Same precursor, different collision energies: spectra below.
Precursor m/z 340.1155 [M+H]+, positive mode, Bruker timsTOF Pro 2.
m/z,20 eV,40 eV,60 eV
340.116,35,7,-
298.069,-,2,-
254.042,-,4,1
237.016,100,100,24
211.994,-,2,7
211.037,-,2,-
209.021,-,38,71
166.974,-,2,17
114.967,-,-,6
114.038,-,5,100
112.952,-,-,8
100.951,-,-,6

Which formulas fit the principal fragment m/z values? 237.016 C10H9N2OS2+, 209.021 C9H9N2S2+, 166.974 C6H3N2S2+
Q: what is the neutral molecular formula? C15H21N3O2S2
Compound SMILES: s1c(N2CCCC2)nc2sc(C(=O)NC(CC)CCO)cc12
What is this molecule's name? N-(1-hydroxypentan-3-yl)-2-(pyrrolidin-1-yl)thieno[2,3-d][1,3]thiazole-5-carboxamide
